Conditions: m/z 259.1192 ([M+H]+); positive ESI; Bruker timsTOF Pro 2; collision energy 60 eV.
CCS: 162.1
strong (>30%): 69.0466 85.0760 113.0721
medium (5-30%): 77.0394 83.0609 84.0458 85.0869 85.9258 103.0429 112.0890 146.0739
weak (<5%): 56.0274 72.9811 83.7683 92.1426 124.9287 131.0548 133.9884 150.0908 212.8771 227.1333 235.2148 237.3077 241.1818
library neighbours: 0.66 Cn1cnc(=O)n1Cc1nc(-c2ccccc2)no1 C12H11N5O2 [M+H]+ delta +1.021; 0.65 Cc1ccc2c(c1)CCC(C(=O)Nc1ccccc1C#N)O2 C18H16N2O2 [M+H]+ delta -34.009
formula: C13H14N4O2
diagnostic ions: 77.0394 = phenyl
smiles: CN1CCN(c2nc(-c3ccccc3)no2)CC1=O
